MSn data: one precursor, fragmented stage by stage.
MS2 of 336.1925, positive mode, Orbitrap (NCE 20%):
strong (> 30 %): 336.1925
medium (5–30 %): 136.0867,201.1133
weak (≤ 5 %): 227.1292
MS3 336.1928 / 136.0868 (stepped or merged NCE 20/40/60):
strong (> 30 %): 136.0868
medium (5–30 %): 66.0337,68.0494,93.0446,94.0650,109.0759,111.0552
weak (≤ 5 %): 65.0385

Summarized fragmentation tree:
C18H22N7+, minus C11H12N4 gives C7H10N3+
{"adduct": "[M+H]+", "formula": "C18H21N7", "smiles": "n1ccc(C)nc1N1CCN(c2nccn3nc(C4CC4)cc23)CC1"}
